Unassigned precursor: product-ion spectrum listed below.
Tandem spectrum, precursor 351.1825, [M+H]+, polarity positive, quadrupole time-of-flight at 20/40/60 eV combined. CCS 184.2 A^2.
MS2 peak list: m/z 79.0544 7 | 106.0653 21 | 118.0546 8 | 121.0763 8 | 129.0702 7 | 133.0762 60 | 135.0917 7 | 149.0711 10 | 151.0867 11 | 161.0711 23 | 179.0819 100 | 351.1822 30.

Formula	C20H22N4O2
Groups	amide; nitrile; benzene ring; pyrrolidine; pyrazole
Smiles	N#CC1CN(C(=O)c2c[nH]nc2C2CCOCC2)CC1c1ccccc1
